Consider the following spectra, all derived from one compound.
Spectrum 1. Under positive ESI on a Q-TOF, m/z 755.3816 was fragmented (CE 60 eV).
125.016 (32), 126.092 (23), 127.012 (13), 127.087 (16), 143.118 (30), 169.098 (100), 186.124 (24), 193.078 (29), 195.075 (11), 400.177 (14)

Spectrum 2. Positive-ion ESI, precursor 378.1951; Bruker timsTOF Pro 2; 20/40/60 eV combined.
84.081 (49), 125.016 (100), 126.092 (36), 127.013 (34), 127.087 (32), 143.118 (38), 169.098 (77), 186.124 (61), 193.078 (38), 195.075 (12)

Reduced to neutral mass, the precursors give 377.1872 from 755.3816 as [2M+H]+, 377.1878 from 378.1951 as [M+H]+.
Q: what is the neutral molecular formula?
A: C20H28ClN3O2
Q: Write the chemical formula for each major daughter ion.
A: from the [M+H]+ precursor, 186.124 C8H16N3O2+, 169.098 C8H13N2O2+, 143.118 C7H15N2O+, 125.016 C7H6Cl+, 84.081 C5H10N+
Q: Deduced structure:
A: C1CC(NC(=O)NC(c2cccc(Cl)c2)C2CCCC2)CCN1C(C)=O
